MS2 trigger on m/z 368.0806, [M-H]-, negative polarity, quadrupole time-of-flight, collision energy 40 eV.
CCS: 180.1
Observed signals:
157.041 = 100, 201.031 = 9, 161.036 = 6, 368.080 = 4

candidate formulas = C19H16ClN3O3 (-0.4 ppm), C10H18F3NO10 (-1.1 ppm), C15H20ClF3NO2P (+1.8 ppm), C20H11N5O3 (+4.6 ppm); 122 CHNOPSFCl formulas within 10 ppm
formula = C19H16ClN3O3
smiles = O=C(Cn1c(=O)[nH]c2ccccc2c1=O)N1CCc2ccc(Cl)cc2C1
